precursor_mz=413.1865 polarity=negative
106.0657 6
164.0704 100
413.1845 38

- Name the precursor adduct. [M-H]-
- Neutral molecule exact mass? 414.1943
- Proposed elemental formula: C26H26N2O3
- Key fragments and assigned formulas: 164.0704 C9H10NO2-; 106.0657 C7H8N-
- Annotated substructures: amide; methoxy; benzene ring; indole
- Inferred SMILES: COc1ccc(C(CNC(=O)COc2cccc(C)c2)c2c[nH]c3ccccc23)cc1
- Instrument: Orbitrap ID-X
- Which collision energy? NCE 20%
